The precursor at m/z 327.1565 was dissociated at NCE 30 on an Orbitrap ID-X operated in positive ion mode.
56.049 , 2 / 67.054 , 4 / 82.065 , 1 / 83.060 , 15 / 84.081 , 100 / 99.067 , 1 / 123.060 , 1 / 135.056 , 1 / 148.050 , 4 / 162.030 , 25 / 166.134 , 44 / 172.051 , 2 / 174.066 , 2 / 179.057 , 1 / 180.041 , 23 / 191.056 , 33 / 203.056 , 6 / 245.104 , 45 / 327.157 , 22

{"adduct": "[M+H]+", "neutral_mass": "326.1491", "formula": "C16H18N6O2", "fragments": "245.104 C12H13N4O2+; 166.134 C9H16N3+; 84.081 C5H10N+", "rdbe": "11", "smiles": "Cc1cnn(C2CCN(C(=O)c3ccnc4[nH]c(=O)[nH]c34)CC2)c1"}
